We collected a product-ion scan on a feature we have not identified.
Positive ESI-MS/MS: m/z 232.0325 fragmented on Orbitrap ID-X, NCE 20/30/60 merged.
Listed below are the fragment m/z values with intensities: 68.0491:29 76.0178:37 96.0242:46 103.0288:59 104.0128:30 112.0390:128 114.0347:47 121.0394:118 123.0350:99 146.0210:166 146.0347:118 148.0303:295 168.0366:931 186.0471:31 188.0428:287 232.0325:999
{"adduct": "[M+H]+", "fragments": "188.0428 C7H5F3N3+; 168.0366 C7H4F2N3+; 148.0303 C7H3FN3+", "formula": "C8H4F3N3O2", "rdbe": "7", "groups": "carboxylic acid; pyridine; trifluoromethyl", "smiles": "O=C(O)c1nnc2c(C(F)(F)F)cccn12"}
